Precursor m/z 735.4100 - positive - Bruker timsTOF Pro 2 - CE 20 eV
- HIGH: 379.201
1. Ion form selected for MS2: [2M+Na]+
2. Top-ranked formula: C21H28N2O3
